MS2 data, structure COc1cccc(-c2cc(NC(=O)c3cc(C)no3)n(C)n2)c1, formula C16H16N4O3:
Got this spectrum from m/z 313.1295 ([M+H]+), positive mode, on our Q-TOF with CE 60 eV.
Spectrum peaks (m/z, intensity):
<pre>
82.0292 = 62
83.0244 = 52
145.0764 = 28
146.0690 = 38
161.0951 = 37
172.0509 = 60
187.0747 = 100
215.0695 = 39
</pre>
